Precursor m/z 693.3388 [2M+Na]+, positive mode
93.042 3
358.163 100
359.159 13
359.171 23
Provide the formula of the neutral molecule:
C19H21N5O
Determine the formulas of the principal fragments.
358.163 C19H21N5NaO+
What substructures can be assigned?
amide; benzene ring; piperidine; pyrazole
Give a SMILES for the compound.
O=C(Cc1ccc(-n2cccn2)cc1)N1CCCC(n2cccn2)C1
Common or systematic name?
2-[4-(1H-pyrazol-1-yl)phenyl]-1-[3-(1H-pyrazol-1-yl)piperidin-1-yl]ethan-1-one
Which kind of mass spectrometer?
Bruker timsTOF Pro 2
CE:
20/40/60 eV combined
Collision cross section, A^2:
248.1
